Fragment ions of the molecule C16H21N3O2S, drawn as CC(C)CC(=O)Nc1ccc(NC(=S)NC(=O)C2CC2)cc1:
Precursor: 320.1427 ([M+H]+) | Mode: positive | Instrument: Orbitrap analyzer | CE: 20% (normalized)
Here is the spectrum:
> 252.117 / 999
> 235.090 / 684
> 86.060 / 568
> 193.134 / 322
> 320.143 / 165
> 69.033 / 54
> 218.129 / 32
> 177.102 / 27
> 58.065 / 27
